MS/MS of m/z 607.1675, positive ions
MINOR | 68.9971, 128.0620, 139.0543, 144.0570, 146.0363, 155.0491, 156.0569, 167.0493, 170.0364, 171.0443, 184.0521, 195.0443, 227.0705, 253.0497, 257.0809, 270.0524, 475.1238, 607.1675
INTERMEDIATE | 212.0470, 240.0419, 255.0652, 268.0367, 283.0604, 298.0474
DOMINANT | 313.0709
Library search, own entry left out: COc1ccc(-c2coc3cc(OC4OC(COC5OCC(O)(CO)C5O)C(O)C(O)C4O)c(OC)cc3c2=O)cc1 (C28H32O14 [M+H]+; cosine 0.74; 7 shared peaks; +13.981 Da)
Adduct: [M+H]+
Neutral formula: C28H30O15
Which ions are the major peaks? 313.0709 C17H13O6+; 298.0474 C16H10O6+; 283.0604 C16H11O5+; 268.0367 C15H8O5+; 255.0652 C15H11O4+
Which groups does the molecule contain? alcohol; methoxy; glycoside; benzene ring
Putative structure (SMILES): COc1cc2c(=O)c(-c3ccc4c(c3)OCO4)coc2cc1OC1OC(COC2OCC(O)(CO)C2O)C(O)C(O)C1O
Instrument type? Orbitrap ID-X, MSn scans merged into one pseudo-MS2
CE: merged NCE 15/20/40/60
